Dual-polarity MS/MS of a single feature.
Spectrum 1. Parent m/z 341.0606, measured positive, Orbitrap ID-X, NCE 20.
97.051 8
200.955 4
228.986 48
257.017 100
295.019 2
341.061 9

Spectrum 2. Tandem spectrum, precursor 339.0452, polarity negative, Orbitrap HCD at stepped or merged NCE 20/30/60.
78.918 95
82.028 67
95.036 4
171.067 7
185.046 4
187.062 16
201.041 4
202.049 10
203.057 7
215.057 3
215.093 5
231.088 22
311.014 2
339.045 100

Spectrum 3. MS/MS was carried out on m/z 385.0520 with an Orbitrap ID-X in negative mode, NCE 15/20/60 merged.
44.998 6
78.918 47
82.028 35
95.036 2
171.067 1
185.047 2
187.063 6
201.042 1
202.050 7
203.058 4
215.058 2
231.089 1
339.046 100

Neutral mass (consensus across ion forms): 340.0533 from 341.0606 as [M+H]+; 340.0525 from 339.0452 as [M-H]-; 340.0538 from 385.0520 as [M+HCOO]-
1. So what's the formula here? C13H17BrN4O2
2. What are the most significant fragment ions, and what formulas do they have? from the [M-H]- precursor, 231.088 C11H11N4O2-, 215.093 C11H11N4O-, 95.036 C3H3N4-, 82.028 C2H2N4-, 78.918 Br-
3. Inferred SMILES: CCOc1cc(CNc2ncn[nH]2)cc(Br)c1OCC
